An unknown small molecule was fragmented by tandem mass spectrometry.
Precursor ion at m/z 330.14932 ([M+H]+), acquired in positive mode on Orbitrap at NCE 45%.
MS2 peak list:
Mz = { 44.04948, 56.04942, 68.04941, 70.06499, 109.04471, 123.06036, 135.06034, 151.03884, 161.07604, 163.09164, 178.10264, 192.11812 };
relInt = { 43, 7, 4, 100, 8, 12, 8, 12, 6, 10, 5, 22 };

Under [M+H]+, neutral M equals 330.14932 - 1.0073 = 329.1420 Da.
My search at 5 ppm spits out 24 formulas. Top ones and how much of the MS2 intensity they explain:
C17H22F3NS -1.4 ppm, 100%
C19H20FNO3 -2.1 ppm, 100%
C12H17F2N7O2 +2.6 ppm, 95%
Fragment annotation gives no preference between C19H20FNO3 and C17H22F3NS; C19H20FNO3 is the formula (-2.1 ppm, RDBE 10).
Peak-by-peak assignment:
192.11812 C12H15FN+, loss of C7H6O3
163.09164 C11H12F+, loss of C8H9NO3
151.03884 C8H7O3+, loss of C11H14FN
123.06036 C8H8F+, loss of C11H13NO3
109.04471 C7H6F+, loss of C12H15NO3; fluorobenzyl
70.06499 C4H8N+, loss of C15H13FO3
44.04948 C2H6N+, loss of C17H15FO3
Product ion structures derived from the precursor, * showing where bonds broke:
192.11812 *CC1CNCCC1c1ccc(F)cc1
151.03884 *COc1ccc2c(c1)OCO2
123.06036 *CC(*)c1ccc(F)cc1
109.04471 *C(*)c1ccc(F)cc1
What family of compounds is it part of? Organoheterocyclic compounds > Piperidines > Phenylpiperidines
Here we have paroxetine, C19H20FNO3, whose SMILES is Fc1ccc(C2CCNCC2COc2ccc3c(c2)OCO3)cc1.
